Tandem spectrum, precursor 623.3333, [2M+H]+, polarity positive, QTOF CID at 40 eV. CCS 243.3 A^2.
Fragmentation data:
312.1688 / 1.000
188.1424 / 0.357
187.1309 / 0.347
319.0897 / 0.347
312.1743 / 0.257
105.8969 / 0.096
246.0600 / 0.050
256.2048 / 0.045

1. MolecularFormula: C18H21N3O2
2. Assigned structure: Cc1nocc1NC(=O)N1CC2(CCCC2)C1c1ccccc1
3. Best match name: N-(3-methyl-1,2-oxazol-4-yl)-1-phenyl-2-azaspiro[3.4]octane-2-carboxamide
